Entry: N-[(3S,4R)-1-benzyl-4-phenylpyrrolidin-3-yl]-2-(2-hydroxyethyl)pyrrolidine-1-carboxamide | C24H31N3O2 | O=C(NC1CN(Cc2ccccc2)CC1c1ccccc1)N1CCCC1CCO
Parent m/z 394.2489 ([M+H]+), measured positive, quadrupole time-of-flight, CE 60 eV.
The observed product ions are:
MZ=70.0658|INT=7 C4H8N+
MZ=79.0551|INT=5 C6H7+
MZ=81.0705|INT=7 C6H9+
MZ=91.0549|INT=100 C7H7+
MZ=98.0610|INT=3 C5H8NO+
MZ=114.0557|INT=9 C5H8NO2+
MZ=116.1077|INT=3 C6H14NO+
